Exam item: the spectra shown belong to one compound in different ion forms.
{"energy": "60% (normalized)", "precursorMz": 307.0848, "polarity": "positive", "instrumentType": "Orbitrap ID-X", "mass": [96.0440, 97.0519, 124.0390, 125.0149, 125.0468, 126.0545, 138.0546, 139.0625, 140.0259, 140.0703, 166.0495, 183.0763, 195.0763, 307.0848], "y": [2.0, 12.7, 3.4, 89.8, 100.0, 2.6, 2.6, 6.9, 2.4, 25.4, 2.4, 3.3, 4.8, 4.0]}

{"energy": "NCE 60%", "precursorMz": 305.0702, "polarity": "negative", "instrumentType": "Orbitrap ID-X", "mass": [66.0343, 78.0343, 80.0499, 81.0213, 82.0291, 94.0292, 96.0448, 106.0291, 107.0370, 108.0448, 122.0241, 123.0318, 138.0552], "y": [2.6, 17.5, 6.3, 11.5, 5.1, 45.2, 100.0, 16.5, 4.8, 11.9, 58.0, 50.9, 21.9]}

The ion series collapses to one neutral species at 306.0775 from 307.0848 as [M+H]+, 306.0775 from 305.0702 as [M-H]-.
{"formula": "C15H15ClN2O3", "fragments": "from the [M-H]- precursor, 122.0241 C6H4NO2-; 106.0291 C6H4NO-; 96.0448 C5H6NO-; 94.0292 C5H4NO-; 78.0343 C5H4N-", "smiles": "COc1cn(C)c(C(=O)NCc2ccc(Cl)cc2)cc1=O"}
